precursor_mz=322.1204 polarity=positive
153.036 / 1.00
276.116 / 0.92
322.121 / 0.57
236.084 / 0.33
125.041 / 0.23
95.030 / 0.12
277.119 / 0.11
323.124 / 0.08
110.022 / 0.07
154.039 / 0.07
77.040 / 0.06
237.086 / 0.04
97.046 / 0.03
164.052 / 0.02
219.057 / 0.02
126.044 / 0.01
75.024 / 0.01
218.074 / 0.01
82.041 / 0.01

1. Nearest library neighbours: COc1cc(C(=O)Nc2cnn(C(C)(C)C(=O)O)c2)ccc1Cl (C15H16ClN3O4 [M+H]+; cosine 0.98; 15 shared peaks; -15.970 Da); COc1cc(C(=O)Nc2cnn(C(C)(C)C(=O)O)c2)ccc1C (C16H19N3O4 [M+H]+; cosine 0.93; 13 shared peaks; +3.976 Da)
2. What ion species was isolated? [M+H]+
3. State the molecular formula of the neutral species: C15H16FN3O4
4. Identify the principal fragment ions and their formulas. 276.116 C14H15FN3O2+, 236.084 C11H11FN3O2+, 153.036 C8H6FO2+, 125.041 C7H6FO+, 95.030 C6H4F+
5. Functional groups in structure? carboxylic acid, amide, methoxy, benzene ring, pyrazole, aryl fluoride
6. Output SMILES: COc1cc(C(=O)Nc2cnn(C(C)(C)C(=O)O)c2)ccc1F
7. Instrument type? Bruker timsTOF Pro 2
8. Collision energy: 20/40/60 eV combined
9. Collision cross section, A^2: 180.6
